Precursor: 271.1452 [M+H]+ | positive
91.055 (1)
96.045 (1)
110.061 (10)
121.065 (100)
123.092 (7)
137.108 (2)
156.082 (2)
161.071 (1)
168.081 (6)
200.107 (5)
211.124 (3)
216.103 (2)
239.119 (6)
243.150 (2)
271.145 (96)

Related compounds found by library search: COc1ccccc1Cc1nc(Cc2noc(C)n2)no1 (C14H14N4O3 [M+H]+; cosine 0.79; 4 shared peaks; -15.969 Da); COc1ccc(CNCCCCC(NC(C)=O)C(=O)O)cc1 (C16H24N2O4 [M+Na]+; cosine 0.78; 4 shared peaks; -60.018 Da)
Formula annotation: C16H18N2O2
Parent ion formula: C16H19N2O2+
Annotated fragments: 239.119 C15H15N2O+; 211.124 C14H15N2+; 123.092 C7H11N2+; 121.065 C8H9O+
Please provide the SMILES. c1ccccc1C(OC)C(=O)N(CC)c1cccnc1
MS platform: Bruker timsTOF Pro 2
CE: 20 eV
CCS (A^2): 164.6
